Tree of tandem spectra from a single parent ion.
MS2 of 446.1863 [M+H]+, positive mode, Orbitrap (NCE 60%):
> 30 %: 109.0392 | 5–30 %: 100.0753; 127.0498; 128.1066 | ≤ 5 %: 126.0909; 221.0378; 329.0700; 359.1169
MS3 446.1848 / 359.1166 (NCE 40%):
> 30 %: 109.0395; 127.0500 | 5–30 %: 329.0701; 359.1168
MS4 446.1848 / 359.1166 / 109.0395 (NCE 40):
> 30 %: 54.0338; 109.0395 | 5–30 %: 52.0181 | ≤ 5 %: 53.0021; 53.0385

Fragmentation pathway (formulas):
C21H28N5O4S+, minus C4H9NO gives C17H19N4O3S+, minus C12H14N2O2S gives C5H5N2O+
1. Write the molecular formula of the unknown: C21H27N5O4S
2. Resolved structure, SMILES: c1cn(C)nc1C(=O)N(CCCN1CCOCC1)c1nc2c(OC)ccc(OC)c2s1
